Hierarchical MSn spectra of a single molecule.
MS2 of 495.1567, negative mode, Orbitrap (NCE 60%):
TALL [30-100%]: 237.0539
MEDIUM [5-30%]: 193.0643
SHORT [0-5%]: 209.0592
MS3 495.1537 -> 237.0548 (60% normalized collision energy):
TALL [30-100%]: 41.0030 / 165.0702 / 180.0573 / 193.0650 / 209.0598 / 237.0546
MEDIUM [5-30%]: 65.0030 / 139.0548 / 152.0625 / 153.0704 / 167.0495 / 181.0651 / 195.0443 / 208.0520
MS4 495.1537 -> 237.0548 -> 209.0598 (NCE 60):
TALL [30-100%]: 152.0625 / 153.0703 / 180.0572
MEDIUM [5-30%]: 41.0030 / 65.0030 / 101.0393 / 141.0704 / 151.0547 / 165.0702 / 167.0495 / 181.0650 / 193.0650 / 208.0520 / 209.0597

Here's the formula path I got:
C29H23N2O6- -(C14H14N2O3)-> C15H9O3- -(CO)-> C14H9O2-
{"adduct": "[M-H]-", "formula": "C29H24N2O6", "smiles": "CC(Oc1ccc2c(-c3ccccc3)cc(=O)oc2c1)C(=O)NC(Cc1c[nH]c2ccccc12)C(=O)O", "name": "EiM07-19711"}
